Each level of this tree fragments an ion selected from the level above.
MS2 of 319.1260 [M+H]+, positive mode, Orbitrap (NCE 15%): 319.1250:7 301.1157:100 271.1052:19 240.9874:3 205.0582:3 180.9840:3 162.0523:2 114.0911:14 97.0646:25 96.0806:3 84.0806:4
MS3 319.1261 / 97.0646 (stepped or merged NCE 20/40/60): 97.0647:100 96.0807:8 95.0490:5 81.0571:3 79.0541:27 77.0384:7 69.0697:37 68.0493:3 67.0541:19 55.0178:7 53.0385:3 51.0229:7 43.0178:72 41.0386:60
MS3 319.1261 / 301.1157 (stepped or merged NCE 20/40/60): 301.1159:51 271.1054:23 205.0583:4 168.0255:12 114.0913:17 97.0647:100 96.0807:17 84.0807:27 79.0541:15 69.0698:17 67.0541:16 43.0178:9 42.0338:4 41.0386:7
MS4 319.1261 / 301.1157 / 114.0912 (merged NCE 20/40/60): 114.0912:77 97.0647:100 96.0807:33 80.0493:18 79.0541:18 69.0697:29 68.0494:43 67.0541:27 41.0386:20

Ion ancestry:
C14H18F3N2O3+, minus C8H9F3N2O2 gives C6H9O+
C14H18F3N2O3+, minus H2O gives C14H16F3N2O2+, minus C8H4F3NO gives C6H12NO+
Formula: C14H17F3N2O3
Smiles: O=C(NCC1(O)CCOCC1)Nc1ccccc1C(F)(F)F
